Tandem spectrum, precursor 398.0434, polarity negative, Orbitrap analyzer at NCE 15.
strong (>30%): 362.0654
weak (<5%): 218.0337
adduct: [M+Cl]-
neutral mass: 363.0743
candidate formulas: C16H9F4N5O (-0.9 ppm), C12H16F2N5O2PS (+2.6 ppm), C13H19ClN3O5P (-3.0 ppm), C13H10FN7O5 (+3.5 ppm), C10H22NO9PS (-3.6 ppm); 57 CHNOPSFCl formulas within 5 ppm
formula: C16H9F4N5O
precursor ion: C16H9ClF4N5O-
fragments: 362.0654 C16H8F4N5O-, 218.0337 C8H4F4N3-
neutral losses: ClH (hydrogen chloride) to 362.0654
smiles: n1c(C(=O)Nc2ccc(C#N)cc2)cc2nc(C(F)F)cc(C(F)F)n12
